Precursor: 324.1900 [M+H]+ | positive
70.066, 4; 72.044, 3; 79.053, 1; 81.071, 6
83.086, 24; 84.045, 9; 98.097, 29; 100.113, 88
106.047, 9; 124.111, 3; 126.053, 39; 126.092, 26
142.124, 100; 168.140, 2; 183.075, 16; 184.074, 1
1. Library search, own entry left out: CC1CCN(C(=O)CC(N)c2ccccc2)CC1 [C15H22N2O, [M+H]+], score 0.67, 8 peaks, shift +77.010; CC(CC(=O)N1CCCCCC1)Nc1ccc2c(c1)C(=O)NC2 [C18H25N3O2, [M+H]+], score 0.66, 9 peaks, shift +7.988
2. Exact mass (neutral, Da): 323.1821
3. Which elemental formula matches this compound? C14H24F3N3O2
4. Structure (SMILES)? CC(CC(=O)N1CCCCCC1)NCC(=O)NCC(F)(F)F
5. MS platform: Bruker timsTOF Pro 2
6. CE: 60 eV
7. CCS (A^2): 179.5
